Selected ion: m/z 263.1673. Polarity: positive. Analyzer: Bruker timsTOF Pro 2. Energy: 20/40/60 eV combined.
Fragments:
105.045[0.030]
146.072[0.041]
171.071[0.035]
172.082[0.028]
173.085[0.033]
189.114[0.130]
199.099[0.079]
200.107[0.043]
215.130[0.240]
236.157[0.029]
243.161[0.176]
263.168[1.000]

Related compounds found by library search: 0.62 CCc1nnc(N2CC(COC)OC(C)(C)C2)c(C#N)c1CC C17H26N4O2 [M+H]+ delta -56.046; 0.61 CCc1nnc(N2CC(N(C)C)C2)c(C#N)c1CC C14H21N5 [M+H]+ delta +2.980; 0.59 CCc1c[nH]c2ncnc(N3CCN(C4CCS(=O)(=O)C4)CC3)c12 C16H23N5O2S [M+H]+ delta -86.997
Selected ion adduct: [M+H]+
What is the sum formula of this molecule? C14H19FN4
What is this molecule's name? 5,6-diethyl-3-(3-fluoropiperidin-1-yl)pyridazine-4-carbonitrile
Q: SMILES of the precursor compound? CCc1nnc(N2CCCC(F)C2)c(C#N)c1CC
